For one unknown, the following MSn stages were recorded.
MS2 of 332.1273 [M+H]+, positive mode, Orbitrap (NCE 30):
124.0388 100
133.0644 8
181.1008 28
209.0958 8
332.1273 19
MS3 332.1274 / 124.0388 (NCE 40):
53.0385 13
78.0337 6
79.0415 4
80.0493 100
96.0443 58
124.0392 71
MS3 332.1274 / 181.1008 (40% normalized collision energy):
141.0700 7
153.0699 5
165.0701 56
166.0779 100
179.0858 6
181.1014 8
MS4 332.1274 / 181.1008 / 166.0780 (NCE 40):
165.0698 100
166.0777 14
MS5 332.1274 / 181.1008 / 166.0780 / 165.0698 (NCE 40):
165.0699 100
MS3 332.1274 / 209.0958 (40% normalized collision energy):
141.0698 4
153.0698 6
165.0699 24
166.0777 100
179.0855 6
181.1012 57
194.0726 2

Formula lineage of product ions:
C21H18NO3+, minus C15H12O gives C6H6NO2+
C21H18NO3+, minus C7H5NO3 gives C14H13+, minus CH3 gives C13H10+, minus H gives C13H9+
C21H18NO3+, minus C6H5NO2 gives C15H13O+
Determine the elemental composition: C21H17NO3
Structure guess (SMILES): Cc1ccc(C(=O)C(OC(=O)c2ccncc2)c2ccccc2)cc1
